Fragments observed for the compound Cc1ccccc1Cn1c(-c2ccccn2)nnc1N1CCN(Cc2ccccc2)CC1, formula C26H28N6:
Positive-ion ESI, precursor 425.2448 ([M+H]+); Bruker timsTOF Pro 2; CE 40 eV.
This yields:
91.0548 | 7% = C7H7+; 105.0705 | 100% = C8H9+; 146.0969 | 4% = C10H12N+; 174.0782 | 15% = C8H8N5+; 187.0885 | 4%; 213.0893 | 7%; 228.1126 | 67% = C11H12N6+; 278.1410 | 5% = C16H16N5+; 292.1558 | 7% = C17H18N5+; 305.1518 | 4% = C17H17N6+; 319.1669 | 4% = C18H19N6+; 321.1833 | 6% = C18H21N6+
CCS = 205.1
